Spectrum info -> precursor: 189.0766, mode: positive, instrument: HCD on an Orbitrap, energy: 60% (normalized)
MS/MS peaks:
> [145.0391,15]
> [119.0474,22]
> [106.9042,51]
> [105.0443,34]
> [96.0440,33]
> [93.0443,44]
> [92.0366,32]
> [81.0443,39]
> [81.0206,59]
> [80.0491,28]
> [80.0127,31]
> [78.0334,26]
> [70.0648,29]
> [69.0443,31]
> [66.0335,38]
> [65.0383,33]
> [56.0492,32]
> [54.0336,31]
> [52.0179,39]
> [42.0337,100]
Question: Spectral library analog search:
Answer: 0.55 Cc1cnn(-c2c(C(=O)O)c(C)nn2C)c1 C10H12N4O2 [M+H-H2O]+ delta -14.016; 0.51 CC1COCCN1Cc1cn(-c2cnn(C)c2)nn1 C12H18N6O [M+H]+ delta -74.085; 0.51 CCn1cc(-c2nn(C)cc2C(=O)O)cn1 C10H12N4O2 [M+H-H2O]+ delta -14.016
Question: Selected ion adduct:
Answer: [M+H-H2O]+
Question: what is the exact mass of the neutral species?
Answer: 206.0804
Question: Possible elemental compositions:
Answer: C9H18OS2 (-0.1 ppm), C9H10N4O2 (-2.4 ppm), C8H14O6 (+4.1 ppm)
Question: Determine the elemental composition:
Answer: C9H10N4O2
Question: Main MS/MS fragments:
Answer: 105.0443 C6H5N2+, 93.0443 C5H5N2+, 92.0366 C5H4N2+, 81.0443 C4H5N2+, 52.0179 C3H2N+
Question: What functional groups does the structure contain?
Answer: carboxylic acid, pyrazole
Question: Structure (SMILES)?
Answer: Cc1nn(C)c(-n2cccn2)c1C(=O)O
